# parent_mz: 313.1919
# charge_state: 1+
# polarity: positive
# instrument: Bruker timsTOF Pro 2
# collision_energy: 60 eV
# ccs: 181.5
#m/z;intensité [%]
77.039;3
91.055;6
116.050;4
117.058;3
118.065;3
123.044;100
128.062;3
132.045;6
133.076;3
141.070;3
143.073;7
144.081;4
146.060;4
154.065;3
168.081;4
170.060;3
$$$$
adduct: [M+H]+
formula: C19H24N2O2
smiles: Cc1coc(C)c1C(=O)Nc1cccc2c1CN(CC(C)C)C2
